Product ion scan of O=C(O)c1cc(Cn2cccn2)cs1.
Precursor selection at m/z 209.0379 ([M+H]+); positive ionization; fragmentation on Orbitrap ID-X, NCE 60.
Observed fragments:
97.011 = 100%, 141.001 = 84%, 53.039 = 40%, 44.979 = 23%, 122.990 = 18%, 94.995 = 12%, 68.979 = 11%, 77.002 = 4%, 70.995 = 4%, 85.011 = 4%, 113.006 = 3%
